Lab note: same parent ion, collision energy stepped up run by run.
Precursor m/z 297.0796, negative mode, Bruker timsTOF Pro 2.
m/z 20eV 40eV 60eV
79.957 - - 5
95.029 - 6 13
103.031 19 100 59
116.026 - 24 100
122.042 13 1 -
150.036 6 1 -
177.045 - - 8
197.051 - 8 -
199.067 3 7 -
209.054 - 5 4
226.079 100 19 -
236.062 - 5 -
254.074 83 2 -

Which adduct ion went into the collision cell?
[M-H]-
What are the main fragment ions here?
254.074 C14H9FN3O-, 226.079 C13H9FN3-, 122.042 C7H5FN-, 103.031 C6H3N2-, 95.029 C6H4F-
Neutral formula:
C15H11FN4O2
Suggested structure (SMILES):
N#Cc1ccc(C(=O)NC(C(N)=O)c2ccc(F)cc2)nc1
